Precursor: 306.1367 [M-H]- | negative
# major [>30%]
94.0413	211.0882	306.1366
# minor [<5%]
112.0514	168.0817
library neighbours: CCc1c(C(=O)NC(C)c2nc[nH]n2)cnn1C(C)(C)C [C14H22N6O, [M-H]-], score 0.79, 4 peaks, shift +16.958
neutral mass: 307.1433
candidate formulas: C11H22ClF4N3 (+0.4 ppm), C9H19ClFN9 (+1.2 ppm), C17H17N5O (+2.2 ppm), C14H21N5OS (-8.8 ppm), C15H27Cl2NO (-9.7 ppm); 25 CHNOPSFCl formulas within 10 ppm
formula: C17H17N5O
smiles: Cc1ccc(-c2cncc(C(=O)NC(C)c3nc[nH]n3)c2)cc1
name: 5-(4-methylphenyl)-N-[1-(1H-1,2,4-triazol-3-yl)ethyl]pyridine-3-carboxamide
instrument: Bruker timsTOF Pro 2
collision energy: 20/40/60 eV combined
ccs: 182.5
